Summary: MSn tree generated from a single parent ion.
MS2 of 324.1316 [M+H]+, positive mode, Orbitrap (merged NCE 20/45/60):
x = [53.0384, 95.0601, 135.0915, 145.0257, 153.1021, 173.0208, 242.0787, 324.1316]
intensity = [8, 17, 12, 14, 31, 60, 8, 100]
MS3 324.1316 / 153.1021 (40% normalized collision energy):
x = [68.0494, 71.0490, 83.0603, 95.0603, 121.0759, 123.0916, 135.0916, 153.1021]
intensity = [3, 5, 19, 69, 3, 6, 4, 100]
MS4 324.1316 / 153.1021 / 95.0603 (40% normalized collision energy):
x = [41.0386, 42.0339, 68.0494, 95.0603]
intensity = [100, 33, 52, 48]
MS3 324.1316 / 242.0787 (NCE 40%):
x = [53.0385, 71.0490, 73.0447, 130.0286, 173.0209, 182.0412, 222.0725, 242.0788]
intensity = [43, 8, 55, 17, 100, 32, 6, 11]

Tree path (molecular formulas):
C16H17F3N3O+, minus C4H6N2 gives C12H11F3NO+
Question: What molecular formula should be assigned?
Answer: C16H16F3N3O
Question: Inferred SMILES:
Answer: Cc1cnn(CC2CN(C(=O)c3ccccc3C(F)(F)F)C2)c1
